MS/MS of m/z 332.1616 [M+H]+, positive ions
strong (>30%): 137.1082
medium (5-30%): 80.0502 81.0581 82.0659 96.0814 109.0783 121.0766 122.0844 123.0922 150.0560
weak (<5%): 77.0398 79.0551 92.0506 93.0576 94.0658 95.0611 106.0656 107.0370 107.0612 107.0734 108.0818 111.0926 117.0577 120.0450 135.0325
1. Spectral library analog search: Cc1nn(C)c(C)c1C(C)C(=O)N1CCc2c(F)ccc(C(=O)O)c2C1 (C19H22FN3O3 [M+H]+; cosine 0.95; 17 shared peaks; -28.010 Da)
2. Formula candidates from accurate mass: C14H22FN3O5 (-0.1 ppm), C10H18F5N7 (-0.2 ppm), C12H24F3N3O2S (+0.6 ppm), C17H21N3O4 (+3.4 ppm), C13H27ClFNO5 (-5.6 ppm); 44 CHNOPSFCl formulas within 10 ppm
3. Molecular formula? C17H21N3O4
4. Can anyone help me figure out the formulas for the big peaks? 137.1082 C8H13N2+; 123.0922 C7H11N2+; 122.0844 C7H10N2+; 96.0814 C6H10N+; 80.0502 C5H6N+
5. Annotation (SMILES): O=C(Nc1ccc(C(=O)O)c(OC)c1)C(C)c1c(C)nn(C)c1C
6. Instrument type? Bruker timsTOF Pro 2
7. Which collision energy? 60 eV
8. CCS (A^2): 181.5
